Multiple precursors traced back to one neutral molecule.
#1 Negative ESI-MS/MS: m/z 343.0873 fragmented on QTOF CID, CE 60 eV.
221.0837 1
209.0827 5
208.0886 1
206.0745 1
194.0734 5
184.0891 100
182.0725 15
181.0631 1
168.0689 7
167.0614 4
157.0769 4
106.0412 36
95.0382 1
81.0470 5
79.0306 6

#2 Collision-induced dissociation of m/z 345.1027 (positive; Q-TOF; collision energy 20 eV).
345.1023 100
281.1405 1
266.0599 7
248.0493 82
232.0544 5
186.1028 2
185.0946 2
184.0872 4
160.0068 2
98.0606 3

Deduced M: 344.0946 from 343.0873 as [M-H]-, 344.0954 from 345.1027 as [M+H]+.
Elemental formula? C16H16N4O3S
Which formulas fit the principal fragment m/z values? from the [M+H]+ precursor, 248.0493 C11H10N3O2S+; 232.0544 C11H10N3OS+; 184.0872 C11H10N3+; 98.0606 C5H8NO+
Structural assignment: Cc1cnc(NS(=O)(=O)c2c(C)noc2C)nc1-c1ccccc1
